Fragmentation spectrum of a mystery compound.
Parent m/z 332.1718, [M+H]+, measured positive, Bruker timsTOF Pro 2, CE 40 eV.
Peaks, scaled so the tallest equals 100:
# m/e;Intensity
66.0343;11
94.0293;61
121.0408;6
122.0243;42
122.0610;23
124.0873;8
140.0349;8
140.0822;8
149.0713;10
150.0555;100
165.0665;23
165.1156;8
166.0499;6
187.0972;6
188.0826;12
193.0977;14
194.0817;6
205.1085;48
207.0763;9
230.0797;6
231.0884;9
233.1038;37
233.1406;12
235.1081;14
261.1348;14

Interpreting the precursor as [M+H]+ gives M = 332.1718 - 1.0073, i.e. 331.1645 Da.
Formula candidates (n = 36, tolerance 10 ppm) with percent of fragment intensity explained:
C16H21N5O3 +0.3 ppm, 100%
C11H22ClN9O +2.8 ppm, 87%
C10H22N9O2P +3.4 ppm, 97%
C14H26N3O4P -4.7 ppm, 92%
C14H20F3N5O +7.6 ppm, 82%
On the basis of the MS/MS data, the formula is C16H21N5O3 (+0.3 ppm; 9 rings and double bonds).
Working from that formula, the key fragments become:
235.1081 C12H15N2O3+, loss of C4H7N3
193.0977 C10H13N2O2+, loss of C6H9N3O
165.0665 C8H9N2O2+, loss of C8H13N3O
150.0555 C8H8NO2+, loss of C8H14N4O
122.0610 C7H8NO+, loss of C9H14N4O2
122.0243 C6H4NO2+, loss of C10H18N4O
94.0293 C5H4NO+, loss of C11H18N4O2
Annotation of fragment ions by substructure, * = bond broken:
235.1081 *C1CN(C(=O)c2ccnc(OCC)c2)CCO1
165.0665 *N(*)C(=O)c1ccnc(OCC)c1
150.0555 *C(=O)c1ccnc(OCC)c1
122.0610 *c1ccnc(OCC)c1
Answer: C16H21N5O3, CCOc1cc(C(=O)N2CCOC(c3nc(CC)n[nH]3)C2)ccn1
